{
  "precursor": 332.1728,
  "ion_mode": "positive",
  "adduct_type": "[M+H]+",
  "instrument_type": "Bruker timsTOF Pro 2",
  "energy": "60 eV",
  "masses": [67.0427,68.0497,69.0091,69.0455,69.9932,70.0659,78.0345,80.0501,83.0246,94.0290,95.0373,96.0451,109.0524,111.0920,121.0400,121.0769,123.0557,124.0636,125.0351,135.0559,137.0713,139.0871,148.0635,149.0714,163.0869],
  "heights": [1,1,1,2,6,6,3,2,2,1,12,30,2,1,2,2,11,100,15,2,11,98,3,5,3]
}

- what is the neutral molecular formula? C16H21N5O3
- Structure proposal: O(c1cccnc1N(C)C)C1CCN(C(=O)Nc2cc(C)on2)C1
